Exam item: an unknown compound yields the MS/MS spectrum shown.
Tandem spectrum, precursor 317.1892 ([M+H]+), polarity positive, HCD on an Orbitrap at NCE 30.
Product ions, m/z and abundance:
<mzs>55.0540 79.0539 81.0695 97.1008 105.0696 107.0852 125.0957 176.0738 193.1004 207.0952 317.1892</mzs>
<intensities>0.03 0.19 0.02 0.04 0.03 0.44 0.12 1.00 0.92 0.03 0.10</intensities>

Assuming [M+H]+, what neutral mass results? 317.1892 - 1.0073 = 316.1819 Da.
Of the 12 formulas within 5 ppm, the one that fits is C15H28N2O3S (-0.4 ppm, RDBE 3).
My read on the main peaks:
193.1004 C7H17N2O2S+, loss of C8H12O
176.0738 C7H14NO2S+, loss of C8H15NO
125.0957 C8H13O+, loss of C7H16N2O2S
107.0852 C8H11+, loss of C7H18N2O3S
79.0539 C6H7+, loss of C9H22N2O3S
Here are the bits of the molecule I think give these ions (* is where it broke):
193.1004 *NCC1CCN(S(C)(=O)=O)CC1
176.0738 *CC1CCN(S(C)(=O)=O)CC1
125.0957 *C(=O)CCC1CCCC1
In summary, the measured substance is CS(=O)(=O)N1CCC(CNC(=O)CCC2CCCC2)CC1, of composition C15H28N2O3S.
